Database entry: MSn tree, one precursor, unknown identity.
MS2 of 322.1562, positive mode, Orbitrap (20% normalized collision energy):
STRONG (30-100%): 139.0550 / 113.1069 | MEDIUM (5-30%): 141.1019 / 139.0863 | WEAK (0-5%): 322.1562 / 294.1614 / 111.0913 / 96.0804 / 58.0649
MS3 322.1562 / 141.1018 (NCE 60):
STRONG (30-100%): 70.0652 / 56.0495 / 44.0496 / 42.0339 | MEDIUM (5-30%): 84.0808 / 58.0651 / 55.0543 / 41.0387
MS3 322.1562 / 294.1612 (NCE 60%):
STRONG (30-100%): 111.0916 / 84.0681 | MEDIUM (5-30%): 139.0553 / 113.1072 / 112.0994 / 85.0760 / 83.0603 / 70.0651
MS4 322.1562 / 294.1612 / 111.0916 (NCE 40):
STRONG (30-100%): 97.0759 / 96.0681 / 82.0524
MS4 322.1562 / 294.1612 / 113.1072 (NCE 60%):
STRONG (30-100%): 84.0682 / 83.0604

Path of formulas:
C16H21FN3O3+, minus C9H8FNO2 gives C7H13N2O+
C16H21FN3O3+, minus CO gives C15H21FN3O2+, minus C9H10FNO2 gives C6H11N2+
C16H21FN3O3+, minus CO gives C15H21FN3O2+, minus C9H8FNO2 gives C6H13N2+
1. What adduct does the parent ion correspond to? [M+H]+
2. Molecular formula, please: C16H20FN3O3
3. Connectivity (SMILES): COc1cc(F)cc(CNC(=O)N2CCN(C3CC3)C(=O)C2)c1
4. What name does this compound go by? 4-cyclopropyl-N-[(3-fluoro-5-methoxyphenyl)methyl]-3-oxopiperazine-1-carboxamide
